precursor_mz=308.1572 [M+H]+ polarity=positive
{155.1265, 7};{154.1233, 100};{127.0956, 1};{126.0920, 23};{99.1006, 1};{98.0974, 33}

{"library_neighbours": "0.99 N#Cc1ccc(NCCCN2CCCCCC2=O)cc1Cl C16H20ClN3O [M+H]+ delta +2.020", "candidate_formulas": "C16H19F2N3O (+1.0 ppm), C18H23ClFN (-1.2 ppm), C11H17N9O2 (-1.9 ppm), C19H18FN3 (+4.7 ppm), C13H23F2N3OS (-10.0 ppm); 21 CHNOPSFCl formulas within 10 ppm", "formula": "C16H19F2N3O", "fragments": "154.1233 C9H16NO+; 126.0920 C7H12NO+; 98.0974 C6H12N+", "rdbe": "8", "smiles": "C(#N)c1cc(F)c(NCCCN2CCCCCC2=O)c(F)c1", "instrument": "Bruker timsTOF Pro 2", "collision_energy": "stepped 20/40/60 eV", "ccs": "171.9"}
